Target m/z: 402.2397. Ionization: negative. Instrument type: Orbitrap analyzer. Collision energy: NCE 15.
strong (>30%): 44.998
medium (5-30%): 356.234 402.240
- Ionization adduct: [M+HCOO]-
- Monoisotopic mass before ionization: 357.2416
- Based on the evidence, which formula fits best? C21H31N3O2
- Ion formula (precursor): C22H32N3O4-
- Which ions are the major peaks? 356.234 C21H30N3O2-
- Identify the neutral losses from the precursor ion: CH2O2 (formic acid from the adduct) to 356.234
- Structure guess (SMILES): O=C(CC1CCCCC1)NC1CCC(C(=O)NCc2ccccn2)CC1
